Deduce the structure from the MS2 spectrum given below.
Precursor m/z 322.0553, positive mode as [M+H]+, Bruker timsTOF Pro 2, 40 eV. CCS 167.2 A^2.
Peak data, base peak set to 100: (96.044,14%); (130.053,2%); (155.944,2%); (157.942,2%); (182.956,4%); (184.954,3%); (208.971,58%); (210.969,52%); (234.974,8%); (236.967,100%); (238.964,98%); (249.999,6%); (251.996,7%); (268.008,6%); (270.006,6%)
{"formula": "C14H16BrN3O", "name": "7-bromo-2-{[(cyclopropylmethyl)(methyl)amino]methyl}-4H-pyrido[1,2-a]pyrimidin-4-one", "smiles": "CN(Cc1cc(=O)n2cc(Br)ccc2n1)CC1CC1"}
